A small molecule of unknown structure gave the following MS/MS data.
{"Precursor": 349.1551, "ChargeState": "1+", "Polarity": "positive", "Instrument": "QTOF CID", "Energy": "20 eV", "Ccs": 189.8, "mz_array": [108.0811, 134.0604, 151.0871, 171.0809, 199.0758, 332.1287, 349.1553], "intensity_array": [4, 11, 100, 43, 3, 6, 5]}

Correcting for [M+H]+, the parent compound comes out at 349.1551 - 1.0073 = 348.1478 Da.
Candidates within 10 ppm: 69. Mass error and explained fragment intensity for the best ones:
C21H20N2O3 +1.2 ppm, 100%
C11H18F2N8O3 +2.4 ppm, 100%
C16H21ClN6O +3.7 ppm, 100%
Tie-break: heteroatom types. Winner C21H20N2O3 (+1.2 ppm, RDBE 13); runner-up C11H18F2N8O3 needs more element kinds.
Breaking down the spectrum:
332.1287 C21H18NO3+, loss of ammonia (H3N)
171.0809 C12H11O+, loss of C9H10N2O2
151.0871 C8H11N2O+, loss of C13H10O2
134.0604 C8H8NO+, loss of C13H13NO2
108.0811 C7H10N+, loss of C14H11NO3
Substructures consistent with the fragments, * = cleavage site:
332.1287 *C(=O)c1ccc(NC(=O)Cc2cccc3ccc(OC)cc23)cc1C
171.0809 *Cc1cccc2ccc(OC)cc12
151.0871 *Nc1ccc(C(N)=O)c(C)c1
134.0604 *c1ccc(C(N)=O)c(C)c1
Hit: 4-[2-(7-methoxynaphthalen-1-yl)acetamido]-2-methylbenzamide, C21H20N2O3, COc1ccc2cccc(CC(=O)Nc3ccc(C(N)=O)c(C)c3)c2c1
